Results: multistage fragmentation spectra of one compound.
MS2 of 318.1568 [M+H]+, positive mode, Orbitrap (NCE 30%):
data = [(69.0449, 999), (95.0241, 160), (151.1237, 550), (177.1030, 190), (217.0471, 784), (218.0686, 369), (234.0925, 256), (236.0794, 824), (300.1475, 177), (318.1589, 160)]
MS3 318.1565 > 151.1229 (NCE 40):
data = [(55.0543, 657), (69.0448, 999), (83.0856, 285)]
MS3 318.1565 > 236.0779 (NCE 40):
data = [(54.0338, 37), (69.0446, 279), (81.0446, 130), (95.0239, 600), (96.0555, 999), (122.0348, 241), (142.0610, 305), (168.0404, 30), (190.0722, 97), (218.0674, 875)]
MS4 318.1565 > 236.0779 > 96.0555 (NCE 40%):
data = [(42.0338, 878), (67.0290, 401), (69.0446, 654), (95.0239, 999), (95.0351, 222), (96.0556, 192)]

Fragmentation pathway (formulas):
C15H20N5O3+ -(C6H5N3O3)-> C9H15N2+
C15H20N5O3+ -(C6H10)-> C9H10N5O3+ -(C5H4N2O3)-> C4H6N3+
FORMULA	C15H19N5O3
SMILES	O=C(O)Cn1ccc(NC(=O)c2cnn(C3CCCCC3)c2)n1
